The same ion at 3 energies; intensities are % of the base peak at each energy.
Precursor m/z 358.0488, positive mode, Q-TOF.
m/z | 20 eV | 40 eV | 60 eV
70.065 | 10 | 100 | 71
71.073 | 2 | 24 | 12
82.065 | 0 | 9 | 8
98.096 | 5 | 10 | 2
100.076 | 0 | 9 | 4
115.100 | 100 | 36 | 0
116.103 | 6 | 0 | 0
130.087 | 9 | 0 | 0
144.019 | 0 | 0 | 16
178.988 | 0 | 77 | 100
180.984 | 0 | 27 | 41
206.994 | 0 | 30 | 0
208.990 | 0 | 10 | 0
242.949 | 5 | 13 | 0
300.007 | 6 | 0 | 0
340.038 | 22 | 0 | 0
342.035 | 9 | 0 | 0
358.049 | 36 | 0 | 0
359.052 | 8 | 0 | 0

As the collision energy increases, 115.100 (C6H13NO+) gives way to 178.988 (C7H3ClF3+) as the dominant ion.
adduct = [M+H]+
fragments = 340.038 C13H14ClF3NO2S+; 242.949 C7H3ClF3O2S+; 178.988 C7H3ClF3+; 144.019 C7H3F3+; 115.100 C6H13NO+; 71.073 C4H9N+; 70.065 C4H8N+
formula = C13H15ClF3NO3S
smiles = CC1CN(S(=O)(=O)c2ccc(Cl)c(C(F)(F)F)c2)CC(C)O1
name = 4-[4-chloro-3-(trifluoromethyl)benzenesulfonyl]-2,6-dimethylmorpholine
